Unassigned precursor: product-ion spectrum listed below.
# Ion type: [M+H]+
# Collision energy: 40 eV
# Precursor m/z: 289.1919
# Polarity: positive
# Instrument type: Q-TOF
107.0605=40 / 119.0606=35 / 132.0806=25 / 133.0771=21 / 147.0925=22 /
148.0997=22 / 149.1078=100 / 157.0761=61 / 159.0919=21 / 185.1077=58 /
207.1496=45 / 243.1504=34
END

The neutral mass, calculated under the [M+H]+ assumption, is 289.1919 - 1.0073 = 288.1846 Da.
10 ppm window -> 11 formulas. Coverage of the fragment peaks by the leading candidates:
C15H29O3P -2.8 ppm, 79%
C17H24N2O2 +2.9 ppm, 100%
C16H29ClO2 -3.4 ppm, 62%
C10H21FN8O +8.3 ppm, 71%
No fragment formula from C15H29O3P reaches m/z 132.0806, yet C17H24N2O2 explains it as C9H10N+.
Given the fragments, C17H24N2O2 is the most plausible formula (+2.9 ppm; RDBE 7).
Working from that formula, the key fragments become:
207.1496 C12H19N2O+, loss of C5H6O
185.1077 C12H13N2+, loss of C5H12O2
157.0761 C10H9N2+, loss of C7H16O2
149.1078 C9H13N2+, loss of C8H12O2
107.0605 C6H7N2+, loss of C11H18O2
Bond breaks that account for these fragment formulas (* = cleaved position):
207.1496 *Nc1ccccc1N1CC(C)OC(C)C1
Everything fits O=C(Nc1ccccc1N1CC(C)OC(C)C1)C1CCC1, a C17H24N2O2 molecule.
